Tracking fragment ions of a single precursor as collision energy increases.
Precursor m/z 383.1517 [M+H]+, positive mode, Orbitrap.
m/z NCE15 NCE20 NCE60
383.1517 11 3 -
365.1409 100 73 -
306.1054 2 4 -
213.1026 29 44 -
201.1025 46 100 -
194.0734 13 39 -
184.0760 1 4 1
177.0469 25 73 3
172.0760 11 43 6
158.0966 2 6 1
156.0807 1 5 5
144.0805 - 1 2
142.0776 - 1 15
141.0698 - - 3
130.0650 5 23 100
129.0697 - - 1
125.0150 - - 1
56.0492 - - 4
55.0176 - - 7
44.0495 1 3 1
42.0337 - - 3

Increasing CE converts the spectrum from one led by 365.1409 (C22H22ClN2O+) to one led by 130.0650 (C9H8N+).
Determine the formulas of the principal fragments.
365.1409 C22H22ClN2O+; 213.1026 C13H13N2O+; 201.1025 C12H13N2O+; 194.0734 C11H13ClN+; 177.0469 C11H10Cl+; 172.0760 C11H10NO+; 142.0776 C11H10+; 130.0650 C9H8N+
Provide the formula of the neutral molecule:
C22H23ClN2O2
Annotation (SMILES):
O=C(CCc1c[nH]c2ccccc12)N1CCC(O)(c2ccc(Cl)cc2)CC1
